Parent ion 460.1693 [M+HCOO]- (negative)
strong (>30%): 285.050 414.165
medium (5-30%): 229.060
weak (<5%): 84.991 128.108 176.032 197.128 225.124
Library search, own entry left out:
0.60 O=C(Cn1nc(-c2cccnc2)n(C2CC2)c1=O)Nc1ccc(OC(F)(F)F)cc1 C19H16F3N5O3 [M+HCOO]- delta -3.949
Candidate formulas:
C15H28F6NO3P (0.0 ppm), C19H24F3N3O4 (-1.9 ppm), C18H27F5NO2P (+2.7 ppm), C17H32ClFNO5P (+4.9 ppm), C20H23ClFN7 (+5.7 ppm); 123 CHNOPSFCl formulas within 10 ppm
What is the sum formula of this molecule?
C19H24F3N3O4
Any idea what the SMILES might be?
CCC1CN(C(=O)NC2CCN(c3cccc(OC(F)(F)F)c3)C2=O)CC(C)O1
Which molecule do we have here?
2-ethyl-6-methyl-N-{2-oxo-1-[3-(trifluoromethoxy)phenyl]pyrrolidin-3-yl}morpholine-4-carboxamide
Instrument:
Bruker timsTOF Pro 2
Collision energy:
20/40/60 eV combined
CCS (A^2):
210.4
